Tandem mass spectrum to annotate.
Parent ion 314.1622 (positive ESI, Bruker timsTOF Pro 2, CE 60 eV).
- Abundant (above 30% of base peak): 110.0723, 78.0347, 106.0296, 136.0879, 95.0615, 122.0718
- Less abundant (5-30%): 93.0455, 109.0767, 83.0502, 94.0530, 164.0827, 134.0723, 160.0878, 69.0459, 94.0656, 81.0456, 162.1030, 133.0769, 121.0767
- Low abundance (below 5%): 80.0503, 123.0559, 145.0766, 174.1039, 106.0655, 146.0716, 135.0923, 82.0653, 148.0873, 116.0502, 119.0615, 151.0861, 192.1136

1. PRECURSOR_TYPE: [M+H]+
2. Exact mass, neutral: 313.1539
3. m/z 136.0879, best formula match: C7H10N3+
4. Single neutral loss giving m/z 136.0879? C9H10N2O2
5. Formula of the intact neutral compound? C16H19N5O2
6. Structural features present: amide, aniline nitrogen, pyridine, pyrimidine
7. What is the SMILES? Cc1nccc(NC2COCCC2NC(=O)c2ccncc2)n1
8. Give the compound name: N-[(3S,4S)-3-[(2-methylpyrimidin-4-yl)amino]oxan-4-yl]pyridine-4-carboxamide
